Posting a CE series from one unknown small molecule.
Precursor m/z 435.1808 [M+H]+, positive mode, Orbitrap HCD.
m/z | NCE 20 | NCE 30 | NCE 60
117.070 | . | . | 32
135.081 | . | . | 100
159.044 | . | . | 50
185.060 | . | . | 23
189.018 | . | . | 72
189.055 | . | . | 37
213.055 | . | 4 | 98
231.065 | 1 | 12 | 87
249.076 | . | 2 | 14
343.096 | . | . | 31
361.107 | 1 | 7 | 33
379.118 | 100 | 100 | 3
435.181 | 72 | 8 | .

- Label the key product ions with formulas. 379.118 C22H19O6+; 361.107 C22H17O5+; 343.096 C22H15O4+; 213.055 C13H9O3+
- Deduce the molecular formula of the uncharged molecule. C26H26O6
- To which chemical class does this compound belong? Isoflavans
- SMILES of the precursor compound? COc1cc(O)ccc1-c1coc2c(CC=C(C)C)c3c(c(O)c2c1=O)C=CC(C)(C)O3
